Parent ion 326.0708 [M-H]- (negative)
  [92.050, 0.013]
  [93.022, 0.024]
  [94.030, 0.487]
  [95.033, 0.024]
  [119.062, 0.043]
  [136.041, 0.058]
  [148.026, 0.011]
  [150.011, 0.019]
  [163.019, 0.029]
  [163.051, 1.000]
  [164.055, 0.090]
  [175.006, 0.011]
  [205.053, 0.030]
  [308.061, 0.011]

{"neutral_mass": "327.0775", "formula": "C17H14ClN3O2", "groups": "amide, benzene ring, pyridine, indole, aryl chloride", "smiles": "O=C(c1cccnc1O)N1CCn2c(cc3ccc(Cl)cc32)C1", "instrument": "Bruker timsTOF Pro 2", "collision_energy": "40 eV", "ccs": "177.8"}
